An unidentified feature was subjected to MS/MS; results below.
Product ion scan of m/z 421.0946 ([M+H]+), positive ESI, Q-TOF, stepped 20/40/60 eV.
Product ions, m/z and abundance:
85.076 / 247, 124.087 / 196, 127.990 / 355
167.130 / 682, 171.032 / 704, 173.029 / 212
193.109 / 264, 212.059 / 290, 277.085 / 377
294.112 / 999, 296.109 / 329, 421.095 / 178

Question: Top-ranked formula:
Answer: C18H18Cl2N6O2
Question: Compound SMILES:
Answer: Cn1cc(C2CN(C(=O)c3cc(Cl)c[nH]3)CCN2C(=O)c2cc(Cl)c[nH]2)cn1
